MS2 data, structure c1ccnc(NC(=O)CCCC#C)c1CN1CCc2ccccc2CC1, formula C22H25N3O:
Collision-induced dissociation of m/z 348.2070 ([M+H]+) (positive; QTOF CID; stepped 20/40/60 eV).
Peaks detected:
{"moz": [348.2078,107.0606,147.0921,201.1027,148.1125,80.0501,173.1077,254.1656,145.0764,109.0763,131.0607,119.0860,146.0867,132.0684,171.0922,159.0922,203.1187,161.0716],
 "h": [100,52,44,40,19,13,10,10,8,6,5,4,4,4,3,3,3,2],
 "assignment": ["C22H26N3O+","C6H7N2+","C9H11N2+","C12H13N2O+","C10H14N+","C5H6N+","C11H13N2+","C16H20N3+","C9H9N2+","C6H9N2+","C8H7N2+","C9H11+","","C8H8N2+","C11H11N2+","C10H11N2+","C12H15N2O+","C9H9N2O+"]}
